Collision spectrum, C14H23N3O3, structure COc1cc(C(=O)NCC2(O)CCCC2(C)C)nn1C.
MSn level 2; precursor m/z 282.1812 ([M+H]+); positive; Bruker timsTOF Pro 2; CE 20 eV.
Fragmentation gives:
• 264.1708 — 27 "C14H22N3O2+"
• 168.0774 — 100 "C7H10N3O2+"
• 157.0606 — 5
• 156.0776 — 10 "C6H10N3O2+"
• 140.0471 — 3 "C5H6N3O2+"
• 139.0501 — 92 "C6H7N2O2+"
• 109.0984 — 2
CCS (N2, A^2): 270.4
